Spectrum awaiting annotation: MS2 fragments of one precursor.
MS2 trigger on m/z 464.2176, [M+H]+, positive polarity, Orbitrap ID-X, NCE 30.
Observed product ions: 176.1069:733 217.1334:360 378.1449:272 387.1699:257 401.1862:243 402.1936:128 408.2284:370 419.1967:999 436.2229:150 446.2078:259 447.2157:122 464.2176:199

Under [M+H]+, neutral M equals 464.2176 - 1.0073 = 463.2103 Da.
At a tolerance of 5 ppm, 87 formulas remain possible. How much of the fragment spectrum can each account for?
C16H27F2N9O5 0.0 ppm, 100%
C18H33N5O7S +0.5 ppm, 100%
C26H29N3O5 -0.9 ppm, 100%
Result: C26H29N3O5 (-0.9 ppm, RDBE 14). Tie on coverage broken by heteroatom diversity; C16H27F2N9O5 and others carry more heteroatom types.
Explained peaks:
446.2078 C26H28N3O4+, loss of water (H2O)
419.1967 C25H27N2O4+, loss of formamide (or NH3 + CO) (CH3NO)
408.2284 C24H30N3O3+, loss of C2O2
387.1699 C24H23N2O3+, loss of C2H7NO2
378.1449 C21H20N3O4+, loss of C5H10O
217.1334 C13H17N2O+, loss of C13H13NO4
176.1069 C11H14NO+, loss of C15H16N2O4
Parts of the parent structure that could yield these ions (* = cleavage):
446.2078 *C12CC34NC(=O)C5(CCCN5C3=O)CC4C(C)(C)C1=[N+]([O-])c1c2ccc2c1C=CC(C)(C)O2
419.1967 *C12CC3(O)C(=[N+]([O-])c4c3ccc3c4C=CC(C)(C)O3)C(C)(C)C1CC1(*)CCCN1C2=O
378.1449 *c1ccc2c(c1*)[N+]([O-])=C1C2(O)CC23NC(=O)C4(CCCN4C2=O)CC3C1(C)C
Which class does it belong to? Organoheterocyclic compounds > Benzopyrans > 1-benzopyrans
Identified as (-)-Notoamide U (C26H29N3O5); SMILES: CC1(C)C=Cc2c(ccc3c2[N+]([O-])=C2C3(O)CC34NC(=O)C5(CCCN5C3=O)CC4C2(C)C)O1
Stereochemistry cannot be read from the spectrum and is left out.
